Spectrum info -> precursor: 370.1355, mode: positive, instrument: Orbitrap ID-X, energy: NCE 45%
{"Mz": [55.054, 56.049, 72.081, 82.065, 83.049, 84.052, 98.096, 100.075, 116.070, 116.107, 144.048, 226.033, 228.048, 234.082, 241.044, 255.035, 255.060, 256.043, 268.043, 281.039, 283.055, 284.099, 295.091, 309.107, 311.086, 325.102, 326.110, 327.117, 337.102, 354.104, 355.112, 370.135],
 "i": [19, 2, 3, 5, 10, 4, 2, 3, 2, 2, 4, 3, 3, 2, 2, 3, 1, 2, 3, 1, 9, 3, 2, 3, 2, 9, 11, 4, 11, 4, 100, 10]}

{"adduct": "[M]+", "neutral_mass": "370.1351", "precursor_ion": "C20H22N2O3S+", "fragments": "355.112 C19H19N2O3S+; 337.102 C19H17N2O2S+; 326.110 C18H18N2O2S+; 325.102 C18H17N2O2S+; 283.055 C15H11N2O2S+; 83.049 C5H7O+; 82.065 C5H8N+; 55.054 C4H7+", "neutral_losses": "CH3 (a methyl radical) to 355.112", "formula": "C20H22N2O3S", "rdbe": "11", "groups": "alcohol; methoxy; nitrile; benzene ring; piperidine; thiophene", "smiles": "c1cc(C=C(C#N)c2ccc(OC)c(OC)c2)sc1N1CCC(O)CC1"}
